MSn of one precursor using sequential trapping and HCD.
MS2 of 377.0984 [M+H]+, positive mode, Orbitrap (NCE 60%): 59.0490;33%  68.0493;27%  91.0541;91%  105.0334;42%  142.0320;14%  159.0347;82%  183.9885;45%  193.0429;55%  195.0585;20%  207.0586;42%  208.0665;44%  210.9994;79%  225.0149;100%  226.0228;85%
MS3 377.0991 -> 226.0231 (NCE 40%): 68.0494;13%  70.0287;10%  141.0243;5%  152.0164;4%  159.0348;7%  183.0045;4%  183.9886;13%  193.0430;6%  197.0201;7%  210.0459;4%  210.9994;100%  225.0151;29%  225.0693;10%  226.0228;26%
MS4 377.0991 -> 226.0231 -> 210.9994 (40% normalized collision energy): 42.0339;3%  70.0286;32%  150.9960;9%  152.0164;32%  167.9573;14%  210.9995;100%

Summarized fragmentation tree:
C18H21N2O3S2+ -(C9H11O2)-> C9H10N2OS2+ -(CH3)-> C8H7N2OS2+
Formula: C18H20N2O3S2
Identify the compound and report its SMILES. COCCn1c(SCC(=O)c2ccccc2)nc2c(c1=O)SC(C)C2
